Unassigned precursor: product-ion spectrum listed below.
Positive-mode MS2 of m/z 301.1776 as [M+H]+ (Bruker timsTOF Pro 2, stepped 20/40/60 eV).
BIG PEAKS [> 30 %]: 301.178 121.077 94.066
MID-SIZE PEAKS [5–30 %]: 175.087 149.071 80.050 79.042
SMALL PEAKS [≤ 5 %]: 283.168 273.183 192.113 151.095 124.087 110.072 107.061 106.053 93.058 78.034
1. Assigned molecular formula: C15H20N6O
2. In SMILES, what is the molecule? CCc1nnc2n1CCN(C(=O)c1ccnc(N(C)C)c1)C2
